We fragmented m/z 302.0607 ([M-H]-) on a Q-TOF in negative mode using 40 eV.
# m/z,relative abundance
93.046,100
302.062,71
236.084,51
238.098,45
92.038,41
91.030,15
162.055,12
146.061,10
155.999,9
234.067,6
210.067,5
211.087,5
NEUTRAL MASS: 303.0678
PRECURSOR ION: C14H12N3O3S-
FRAGMENTS: 93.046 C5H5N2-; 92.038 C5H4N2-; 91.030 C5H3N2-
FORMULA: C14H13N3O3S
RDBE: 10
GROUPS: lactam, aniline nitrogen, sulfonamide, benzene ring, pyridine
SMILES: c1ccncc1NS(=O)(=O)c1ccc2c(c1)CCC(=O)N2
